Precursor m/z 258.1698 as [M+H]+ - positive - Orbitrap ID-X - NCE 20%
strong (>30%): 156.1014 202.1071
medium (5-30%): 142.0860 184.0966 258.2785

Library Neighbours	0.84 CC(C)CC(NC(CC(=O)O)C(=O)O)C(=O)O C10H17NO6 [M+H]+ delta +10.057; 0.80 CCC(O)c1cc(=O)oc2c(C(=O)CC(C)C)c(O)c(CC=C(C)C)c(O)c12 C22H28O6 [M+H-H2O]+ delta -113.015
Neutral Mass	257.1627
Candidate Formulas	C13H23NO4 (-0.7 ppm), C14H24FNS (+4.6 ppm)
Formula	C13H23NO4
Fragments	202.1071 C9H16NO4+; 184.0966 C9H14NO3+; 156.1014 C8H14NO2+; 142.0860 C7H12NO2+
Smiles	COC(=O)C1(C)CCCN(C(=O)OC(C)(C)C)C1
